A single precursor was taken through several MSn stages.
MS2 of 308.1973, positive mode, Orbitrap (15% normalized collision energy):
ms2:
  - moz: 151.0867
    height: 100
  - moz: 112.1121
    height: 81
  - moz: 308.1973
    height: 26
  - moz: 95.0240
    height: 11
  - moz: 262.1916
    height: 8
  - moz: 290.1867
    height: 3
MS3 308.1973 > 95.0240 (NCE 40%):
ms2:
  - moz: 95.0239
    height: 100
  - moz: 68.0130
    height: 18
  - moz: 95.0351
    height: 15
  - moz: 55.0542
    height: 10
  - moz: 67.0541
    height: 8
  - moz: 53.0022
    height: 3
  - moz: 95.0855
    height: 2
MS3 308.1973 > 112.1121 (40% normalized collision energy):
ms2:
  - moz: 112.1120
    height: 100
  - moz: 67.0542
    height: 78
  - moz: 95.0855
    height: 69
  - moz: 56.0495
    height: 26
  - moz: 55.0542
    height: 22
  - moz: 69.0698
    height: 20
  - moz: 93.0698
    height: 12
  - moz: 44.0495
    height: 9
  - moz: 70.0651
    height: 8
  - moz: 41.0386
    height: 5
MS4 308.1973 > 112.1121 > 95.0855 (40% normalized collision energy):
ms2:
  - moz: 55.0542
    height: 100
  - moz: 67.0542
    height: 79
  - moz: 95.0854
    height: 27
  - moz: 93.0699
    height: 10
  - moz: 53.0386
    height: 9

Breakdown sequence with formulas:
C16H26N3O3+ -(C12H23NO2)-> C4H3N2O+
C16H26N3O3+ -(C9H12N2O3)-> C7H14N+ -(H3N)-> C7H11+
1. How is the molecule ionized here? [M+H]+
2. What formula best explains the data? C16H25N3O3
3. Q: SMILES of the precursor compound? O=C(O)C1(NC(=O)c2cnn(C(C)(C)C)c2)CCCCCC1
